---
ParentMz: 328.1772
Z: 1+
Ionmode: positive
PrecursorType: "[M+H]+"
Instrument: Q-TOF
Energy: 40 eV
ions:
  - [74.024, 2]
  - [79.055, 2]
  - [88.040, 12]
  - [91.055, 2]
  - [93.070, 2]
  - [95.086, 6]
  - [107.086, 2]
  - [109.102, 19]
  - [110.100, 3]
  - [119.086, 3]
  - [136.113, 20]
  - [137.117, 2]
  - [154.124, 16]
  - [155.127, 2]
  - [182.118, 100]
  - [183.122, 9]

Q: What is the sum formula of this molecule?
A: C17H21N5O2
Q: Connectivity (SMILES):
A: O=C(O)C1CC2CCCCC2N1Cc1nnnn1-c1ccccc1
Q: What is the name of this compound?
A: 1-[(1-phenyl-1H-1,2,3,4-tetrazol-5-yl)methyl]-octahydro-1H-indole-2-carboxylic acid
